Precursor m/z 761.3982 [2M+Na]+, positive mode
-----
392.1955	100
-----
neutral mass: 369.2052
formula: C21H27N3O3
rdbe: 10
instrument: Bruker timsTOF Pro 2
collision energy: 40 eV
ccs: 288.3
